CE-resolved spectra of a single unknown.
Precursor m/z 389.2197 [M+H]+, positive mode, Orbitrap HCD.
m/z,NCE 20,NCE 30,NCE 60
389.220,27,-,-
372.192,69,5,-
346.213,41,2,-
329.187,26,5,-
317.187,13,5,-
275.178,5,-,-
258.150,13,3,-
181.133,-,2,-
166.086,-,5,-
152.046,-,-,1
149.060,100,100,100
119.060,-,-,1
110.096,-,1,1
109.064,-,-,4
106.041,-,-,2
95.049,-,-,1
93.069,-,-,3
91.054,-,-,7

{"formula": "C20H28N4O4", "smiles": "COc1cc(C)ccc1C(=O)N1CCC2(NC(=O)CCNC(N)=O)CCCC12"}
